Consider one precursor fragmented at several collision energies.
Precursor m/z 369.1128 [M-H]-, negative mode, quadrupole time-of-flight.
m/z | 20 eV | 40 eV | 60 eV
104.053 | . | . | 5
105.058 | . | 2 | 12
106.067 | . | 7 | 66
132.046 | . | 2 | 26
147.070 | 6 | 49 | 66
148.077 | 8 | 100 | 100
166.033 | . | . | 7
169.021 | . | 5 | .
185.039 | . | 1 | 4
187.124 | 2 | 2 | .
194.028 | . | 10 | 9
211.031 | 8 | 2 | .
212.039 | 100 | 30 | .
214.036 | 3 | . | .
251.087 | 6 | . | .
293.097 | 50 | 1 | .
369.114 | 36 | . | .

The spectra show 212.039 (C9H10NO3S-) as the strongest signal at low energy, with 148.077 (C9H10NO-) taking its place at high energy.
Peak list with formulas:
293.097 C14H17N2O3S-; 212.039 C9H10NO3S-; 148.077 C9H10NO-; 147.070 C9H9NO-; 132.046 C8H6NO-; 106.067 C7H8N-; 105.058 C7H7N-
Identify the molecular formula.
C16H22N2O6S
Propose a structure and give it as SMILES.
COCC1(C(=O)O)CCCN1S(=O)(=O)c1cc(NC(C)=O)ccc1C
Name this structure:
1-(5-acetamido-2-methylbenzenesulfonyl)-2-(methoxymethyl)pyrrolidine-2-carboxylic acid
